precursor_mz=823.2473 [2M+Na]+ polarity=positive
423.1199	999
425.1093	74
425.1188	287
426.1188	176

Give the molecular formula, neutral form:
C20H21ClN4O3
Instrument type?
Bruker timsTOF Pro 2
CE:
20 eV
CCS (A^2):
269.9
